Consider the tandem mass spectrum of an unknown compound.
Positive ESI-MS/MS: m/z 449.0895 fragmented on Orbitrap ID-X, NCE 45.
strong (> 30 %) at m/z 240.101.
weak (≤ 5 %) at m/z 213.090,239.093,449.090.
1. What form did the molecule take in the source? [M+H]+
2. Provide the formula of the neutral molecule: C20H15F3N4O3S
3. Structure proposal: COc1ccc2nc(-c3ccc(NS(=O)(=O)c4cccc(C(F)(F)F)c4)cc3)cn2n1
